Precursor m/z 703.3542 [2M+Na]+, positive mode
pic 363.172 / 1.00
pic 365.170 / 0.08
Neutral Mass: 340.1821
Formula: C17H28N2O3S
Instrument: Bruker timsTOF Pro 2
Collision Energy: 40 eV
Ccs: 264.8
